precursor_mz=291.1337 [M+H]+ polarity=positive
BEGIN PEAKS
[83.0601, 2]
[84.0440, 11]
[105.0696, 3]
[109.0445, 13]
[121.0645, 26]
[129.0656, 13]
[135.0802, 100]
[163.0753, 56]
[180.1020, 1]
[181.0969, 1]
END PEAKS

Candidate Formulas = C13H20F2N2OS (-0.1 ppm), C15H18N2O4 (-0.8 ppm), C11H22F3O3P (+1.9 ppm), C10H19ClN6O2 (+2.1 ppm), C8H18N8O2S (-3.2 ppm); 15 CHNOPSFCl formulas within 5 ppm
Formula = C15H18N2O4
Fragments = 163.0753 C10H11O2+, 135.0802 C9H11O+, 129.0656 C5H9N2O2+, 121.0645 C8H9O+, 84.0440 C4H6NO+
Smiles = COc1cccc(CCC(=O)NC2CCC(=O)NC2=O)c1
Instrument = Orbitrap ID-X
Collision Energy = 30% (normalized)
